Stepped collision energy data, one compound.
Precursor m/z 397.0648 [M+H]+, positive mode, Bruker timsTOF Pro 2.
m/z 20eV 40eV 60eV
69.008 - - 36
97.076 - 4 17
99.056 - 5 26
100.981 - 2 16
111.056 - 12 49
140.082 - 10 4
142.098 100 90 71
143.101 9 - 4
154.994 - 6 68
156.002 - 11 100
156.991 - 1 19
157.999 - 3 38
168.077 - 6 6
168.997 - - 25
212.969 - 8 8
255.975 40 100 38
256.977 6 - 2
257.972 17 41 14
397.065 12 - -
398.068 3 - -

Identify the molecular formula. C15H14ClFN6O2S. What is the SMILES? O=C(Nc1nnc(-c2ccc(Cl)cc2F)s1)N1CCN2C(=O)NCC2C1.
